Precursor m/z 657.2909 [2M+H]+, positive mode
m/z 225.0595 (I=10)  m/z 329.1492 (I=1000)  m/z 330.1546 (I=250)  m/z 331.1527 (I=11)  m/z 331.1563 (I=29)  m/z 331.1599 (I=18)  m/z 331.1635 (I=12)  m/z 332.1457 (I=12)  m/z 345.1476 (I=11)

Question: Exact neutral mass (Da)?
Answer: 328.1423
Question: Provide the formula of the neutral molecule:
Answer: C18H20N2O4
Question: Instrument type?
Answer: Bruker timsTOF Pro 2
Question: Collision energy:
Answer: 20 eV
Question: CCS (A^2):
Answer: 251.2
